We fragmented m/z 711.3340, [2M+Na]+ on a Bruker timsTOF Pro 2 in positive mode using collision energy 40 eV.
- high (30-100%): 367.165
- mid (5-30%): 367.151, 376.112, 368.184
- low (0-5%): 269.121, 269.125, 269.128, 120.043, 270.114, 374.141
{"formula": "C19H24N2O4", "smiles": "O=C(NC1(C(=O)O)CCC1)c1ccc(CNC(=O)C2CCCC2)cc1"}
